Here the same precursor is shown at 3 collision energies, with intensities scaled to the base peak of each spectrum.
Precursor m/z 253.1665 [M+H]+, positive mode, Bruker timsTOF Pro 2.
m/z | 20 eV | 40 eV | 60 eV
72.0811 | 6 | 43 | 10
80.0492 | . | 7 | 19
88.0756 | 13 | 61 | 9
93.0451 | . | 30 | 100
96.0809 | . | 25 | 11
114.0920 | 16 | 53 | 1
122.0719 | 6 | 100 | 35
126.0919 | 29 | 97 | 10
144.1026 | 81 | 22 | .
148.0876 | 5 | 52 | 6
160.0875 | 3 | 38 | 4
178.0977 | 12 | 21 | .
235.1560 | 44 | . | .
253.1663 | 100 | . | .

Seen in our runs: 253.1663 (C12H21N4O2+) tops the low-energy scan, 93.0451 (C5H5N2+) tops the high-energy scan.
fragments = 235.1560 C12H19N4O+; 178.0977 C9H12N3O+; 160.0875 C9H10N3+; 148.0876 C8H10N3+; 144.1026 C7H14NO2+; 126.0919 C7H12NO+; 122.0719 C6H8N3+; 114.0920 C6H12NO+
formula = C12H20N4O2
smiles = Cc1ccnc(NCC2(CO)COCCN2C)n1
name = (4-methyl-3-{[(4-methylpyrimidin-2-yl)amino]methyl}morpholin-3-yl)methanol
